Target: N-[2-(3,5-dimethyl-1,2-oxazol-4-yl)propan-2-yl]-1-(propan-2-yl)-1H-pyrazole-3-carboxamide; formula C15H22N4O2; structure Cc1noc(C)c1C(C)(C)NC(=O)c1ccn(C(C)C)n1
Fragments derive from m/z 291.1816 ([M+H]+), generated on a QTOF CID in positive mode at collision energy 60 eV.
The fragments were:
LARGE, >30%: 95.0243 [C4H3N2O+] | MEDIUM, 5-30%: 77.0393, 80.0499 [C5H6N+], 81.0576, 96.0813 [C6H10N+], 137.0714 [C7H9N2O+] | SMALL, <5%: 94.0655 [C6H8N+]
Ion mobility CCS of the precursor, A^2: 172.5
